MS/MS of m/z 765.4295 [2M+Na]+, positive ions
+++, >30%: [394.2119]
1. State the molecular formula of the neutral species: C21H29N3O3
2. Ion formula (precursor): C42H58N6NaO6+
3. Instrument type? Bruker timsTOF Pro 2
4. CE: 60 eV
5. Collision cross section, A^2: 279.7
